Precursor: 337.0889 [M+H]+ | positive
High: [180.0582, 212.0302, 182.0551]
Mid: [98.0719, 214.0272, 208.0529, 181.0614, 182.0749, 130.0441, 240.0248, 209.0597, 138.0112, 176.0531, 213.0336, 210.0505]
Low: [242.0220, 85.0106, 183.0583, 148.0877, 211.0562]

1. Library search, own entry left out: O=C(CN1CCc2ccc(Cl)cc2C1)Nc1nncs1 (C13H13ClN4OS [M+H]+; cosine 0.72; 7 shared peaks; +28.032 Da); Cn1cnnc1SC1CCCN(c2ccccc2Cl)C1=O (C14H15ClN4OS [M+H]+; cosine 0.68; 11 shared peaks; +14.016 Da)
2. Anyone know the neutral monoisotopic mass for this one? 336.0812
3. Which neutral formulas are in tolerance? C14H15F3O6 (-1.3 ppm), C15H17ClN4OS (+1.4 ppm), C21H9FN4 (+1.5 ppm), C8H16F3N4O5P (+1.7 ppm), C12H15ClF6N2 (-3.5 ppm); 102 CHNOPSFCl formulas within 10 ppm
4. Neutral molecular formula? C15H17ClN4OS
5. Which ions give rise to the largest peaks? 212.0302 C10H11ClNS+; 208.0529 C11H11ClNO+; 182.0749 C8H12N3S+; 180.0582 C10H11ClN+; 98.0719 C4H8N3+
6. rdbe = 9
7. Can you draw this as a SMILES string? c1(Cl)ccccc1N1CCCC(Sc2nnc(CC)[nH]2)C1=O
8. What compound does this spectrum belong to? 1-(2-chlorophenyl)-3-[(5-ethyl-4H-1,2,4-triazol-3-yl)sulfanyl]piperidin-2-one
9. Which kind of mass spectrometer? Bruker timsTOF Pro 2
10. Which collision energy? 40 eV
11. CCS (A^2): 174.7
